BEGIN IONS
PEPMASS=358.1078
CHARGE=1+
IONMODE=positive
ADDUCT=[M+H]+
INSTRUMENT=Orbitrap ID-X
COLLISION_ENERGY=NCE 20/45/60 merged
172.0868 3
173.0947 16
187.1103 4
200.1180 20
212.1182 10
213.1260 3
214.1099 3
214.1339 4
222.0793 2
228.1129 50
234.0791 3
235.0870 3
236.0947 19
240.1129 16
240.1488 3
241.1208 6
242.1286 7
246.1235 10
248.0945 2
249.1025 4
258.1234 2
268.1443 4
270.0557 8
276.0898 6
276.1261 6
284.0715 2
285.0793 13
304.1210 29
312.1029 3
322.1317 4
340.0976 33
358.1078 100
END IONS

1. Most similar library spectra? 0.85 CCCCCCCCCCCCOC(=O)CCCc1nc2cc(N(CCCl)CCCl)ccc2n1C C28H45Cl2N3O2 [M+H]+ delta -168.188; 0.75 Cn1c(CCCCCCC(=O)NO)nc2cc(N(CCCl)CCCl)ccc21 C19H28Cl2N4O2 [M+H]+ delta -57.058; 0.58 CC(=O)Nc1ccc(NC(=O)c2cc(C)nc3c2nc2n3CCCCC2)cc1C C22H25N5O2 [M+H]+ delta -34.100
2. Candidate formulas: C15H15N7O2S (-0.8 ppm), C16H21Cl2N3O2 (-1.6 ppm), C14H25ClFNO2S2 (+1.7 ppm), C17H16ClN5O2 (+3.6 ppm); 50 CHNOPSFCl formulas within 5 ppm
3. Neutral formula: C16H21Cl2N3O2
4. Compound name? Bendamustine
5. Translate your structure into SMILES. Cn1c(CCCC(=O)O)nc2cc(N(CCCl)CCCl)ccc21
